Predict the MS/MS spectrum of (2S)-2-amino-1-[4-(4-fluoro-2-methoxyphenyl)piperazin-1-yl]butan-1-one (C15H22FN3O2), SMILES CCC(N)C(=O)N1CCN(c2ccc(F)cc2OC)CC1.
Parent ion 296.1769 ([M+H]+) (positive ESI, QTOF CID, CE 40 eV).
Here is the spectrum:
(136.056,28%) / (137.064,10%) / (138.036,23%) / (139.043,13%) / (140.051,9%) / (168.082,100%) / (211.125,89%)
